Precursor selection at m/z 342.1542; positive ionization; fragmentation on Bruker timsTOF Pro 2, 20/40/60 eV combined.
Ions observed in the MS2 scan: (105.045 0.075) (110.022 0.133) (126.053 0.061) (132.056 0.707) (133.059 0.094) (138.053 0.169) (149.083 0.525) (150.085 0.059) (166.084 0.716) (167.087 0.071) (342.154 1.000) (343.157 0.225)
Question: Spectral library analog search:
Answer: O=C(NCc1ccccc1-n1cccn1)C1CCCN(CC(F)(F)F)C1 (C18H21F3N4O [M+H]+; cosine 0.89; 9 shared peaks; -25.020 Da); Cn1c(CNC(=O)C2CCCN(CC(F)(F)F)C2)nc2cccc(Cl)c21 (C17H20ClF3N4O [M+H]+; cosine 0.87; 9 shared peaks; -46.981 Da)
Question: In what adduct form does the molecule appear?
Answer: [M+H]+
Question: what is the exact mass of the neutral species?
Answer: 341.1463
Question: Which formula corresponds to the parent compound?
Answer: C15H18F3N5O
Question: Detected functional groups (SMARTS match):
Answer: amide, tertiary amine, pyridine, piperidine, imidazole, trifluoromethyl
Question: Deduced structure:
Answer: O=C(NCc1nc2cccnc2[nH]1)C1CCCN(CC(F)(F)F)C1
